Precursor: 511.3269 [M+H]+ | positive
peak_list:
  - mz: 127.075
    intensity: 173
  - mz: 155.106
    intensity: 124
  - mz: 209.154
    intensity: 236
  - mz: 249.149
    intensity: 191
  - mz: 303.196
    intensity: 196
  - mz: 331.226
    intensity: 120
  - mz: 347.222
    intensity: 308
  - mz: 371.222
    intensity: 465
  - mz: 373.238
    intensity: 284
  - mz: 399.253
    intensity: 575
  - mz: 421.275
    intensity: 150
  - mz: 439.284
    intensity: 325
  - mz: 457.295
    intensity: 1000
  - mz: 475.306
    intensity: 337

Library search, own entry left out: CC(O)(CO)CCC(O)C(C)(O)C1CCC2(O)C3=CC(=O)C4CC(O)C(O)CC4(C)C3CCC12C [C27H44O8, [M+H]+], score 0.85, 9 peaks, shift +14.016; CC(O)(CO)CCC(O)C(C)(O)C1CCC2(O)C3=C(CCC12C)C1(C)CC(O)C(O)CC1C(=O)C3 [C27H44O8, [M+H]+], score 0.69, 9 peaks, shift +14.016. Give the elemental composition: C28H46O8. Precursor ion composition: C28H47O8+. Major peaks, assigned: 475.306 C28H43O6+, 457.295 C28H41O5+, 439.284 C28H39O4+, 399.253 C25H35O4+, 371.222 C23H31O4+. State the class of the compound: Lipids and lipid-like molecules > Steroids and steroid derivatives > Bile acids, alcohols and derivatives. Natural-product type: Terpenoids > Steroids. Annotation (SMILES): CC(CC(O)C(C)(O)C1CCC2(O)C3=CC(=O)C4CC(O)C(O)CC4(C)C3CCC12C)C(C)(O)CO. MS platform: Orbitrap ID-X. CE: NCE 20.
